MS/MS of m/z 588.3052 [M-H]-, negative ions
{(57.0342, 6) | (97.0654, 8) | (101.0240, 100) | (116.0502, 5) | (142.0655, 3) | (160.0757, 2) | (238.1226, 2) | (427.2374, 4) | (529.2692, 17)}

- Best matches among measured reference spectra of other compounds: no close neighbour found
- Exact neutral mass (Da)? 589.3152
- Formulas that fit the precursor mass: C26H47ClF3N3O6 (+3.3 ppm), C34H43N3O6 (-4.6 ppm), C23H52N5O6PS2 (+4.8 ppm); 153 CHNOPSFCl formulas within 5 ppm
- Give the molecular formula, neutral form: C34H43N3O6
- Parent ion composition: C34H42N3O6-
- Label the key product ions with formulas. 529.2692 C32H37N2O5-; 116.0502 C8H6N-; 97.0654 C6H9O-
- Molecular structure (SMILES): CC(=O)NC1CC(=O)C23C(=O)NC(Cc4c[nH]c5ccccc45)C2C(C)=C(C)C(O)C3C=CCC(C)C=C(C)C(O)C1O
- MS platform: Orbitrap ID-X
- Energy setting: stepped or merged NCE 15/20/60
